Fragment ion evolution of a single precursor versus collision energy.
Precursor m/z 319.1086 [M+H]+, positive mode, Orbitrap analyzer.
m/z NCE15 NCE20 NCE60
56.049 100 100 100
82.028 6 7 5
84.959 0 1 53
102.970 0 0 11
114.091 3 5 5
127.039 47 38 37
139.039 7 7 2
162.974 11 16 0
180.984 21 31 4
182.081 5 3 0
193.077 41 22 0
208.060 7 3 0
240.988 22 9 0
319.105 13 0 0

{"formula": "C16H15FN2O4", "smiles": "Cc1cc(OC2CN(C(=O)Nc3ccccc3F)C2)cc(=O)o1"}
